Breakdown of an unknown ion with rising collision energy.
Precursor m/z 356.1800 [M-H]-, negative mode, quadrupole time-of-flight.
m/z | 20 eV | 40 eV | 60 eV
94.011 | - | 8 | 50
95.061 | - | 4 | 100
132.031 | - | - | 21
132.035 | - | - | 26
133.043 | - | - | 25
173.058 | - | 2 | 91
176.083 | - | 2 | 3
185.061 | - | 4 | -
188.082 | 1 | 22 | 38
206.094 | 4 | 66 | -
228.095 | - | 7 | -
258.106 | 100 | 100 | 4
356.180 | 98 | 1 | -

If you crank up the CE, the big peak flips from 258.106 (C11H14F2N3O2-) to 95.061 (C5H7N2-).
{"formula": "C17H25F2N3O3", "smiles": "Cc1nn(C)cc1C1OCCC1NC(=O)C(F)(F)C1(O)CCCCC1"}
